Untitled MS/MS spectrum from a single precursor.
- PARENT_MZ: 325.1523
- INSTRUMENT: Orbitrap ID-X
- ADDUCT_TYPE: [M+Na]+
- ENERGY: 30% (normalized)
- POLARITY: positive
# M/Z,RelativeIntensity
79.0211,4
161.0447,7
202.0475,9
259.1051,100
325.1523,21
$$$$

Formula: C17H22N2O3
Smiles: COc1cn(CC(=O)NCC2CC3C=CC2C3)c(C)cc1=O
